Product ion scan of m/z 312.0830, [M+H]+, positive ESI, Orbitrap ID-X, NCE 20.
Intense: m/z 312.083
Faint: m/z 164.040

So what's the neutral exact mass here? 311.0762
Molecular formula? C13H17N3O2S2
Structure, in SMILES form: CN(C1CCN(c2nc3ccccc3s2)C1)S(C)(=O)=O
